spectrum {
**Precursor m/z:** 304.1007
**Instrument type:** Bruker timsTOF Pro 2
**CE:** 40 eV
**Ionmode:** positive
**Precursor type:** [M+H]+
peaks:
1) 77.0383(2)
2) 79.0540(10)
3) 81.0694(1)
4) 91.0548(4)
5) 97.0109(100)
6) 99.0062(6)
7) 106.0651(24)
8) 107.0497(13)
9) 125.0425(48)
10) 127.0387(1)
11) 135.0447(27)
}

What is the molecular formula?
C16H17NO3S
Fragment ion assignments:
135.0447 C8H7O2+, 125.0425 C7H9S+, 97.0109 C5H5S+
Are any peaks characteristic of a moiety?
91.0548 = benzyl/tropylium
Which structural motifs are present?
carboxylic acid, amide, benzene ring, thiophene
What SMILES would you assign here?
O=C(O)C(NC(=O)C(C)Cc1cccs1)c1ccccc1
